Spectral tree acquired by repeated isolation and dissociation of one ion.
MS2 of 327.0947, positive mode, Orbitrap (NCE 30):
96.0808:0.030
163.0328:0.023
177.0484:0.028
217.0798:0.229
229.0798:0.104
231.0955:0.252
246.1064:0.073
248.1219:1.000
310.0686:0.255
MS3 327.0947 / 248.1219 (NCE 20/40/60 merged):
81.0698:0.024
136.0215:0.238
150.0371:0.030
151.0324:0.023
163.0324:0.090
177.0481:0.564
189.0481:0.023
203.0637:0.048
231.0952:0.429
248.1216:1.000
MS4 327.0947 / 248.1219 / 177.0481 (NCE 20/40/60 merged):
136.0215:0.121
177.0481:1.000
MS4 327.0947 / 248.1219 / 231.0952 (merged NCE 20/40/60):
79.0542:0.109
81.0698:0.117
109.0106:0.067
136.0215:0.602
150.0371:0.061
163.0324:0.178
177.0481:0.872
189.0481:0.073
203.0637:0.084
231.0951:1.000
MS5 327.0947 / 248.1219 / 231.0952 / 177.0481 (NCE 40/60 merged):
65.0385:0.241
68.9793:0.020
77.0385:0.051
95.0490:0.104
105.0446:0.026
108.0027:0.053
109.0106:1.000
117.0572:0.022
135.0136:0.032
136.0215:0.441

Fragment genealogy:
C13H19N4O2S2+, minus HNO2S gives C13H18N3S+, minus C4H9N gives C9H9N2S+
C13H19N4O2S2+, minus HNO2S gives C13H18N3S+, minus H3N gives C13H15N2S+, minus C4H6 gives C9H9N2S+
- Which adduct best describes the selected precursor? [M+H]+
- Give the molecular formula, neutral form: C13H18N4O2S2
- What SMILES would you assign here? NS(=O)(=O)NCC1CCCN(c2nc3ccccc3s2)C1
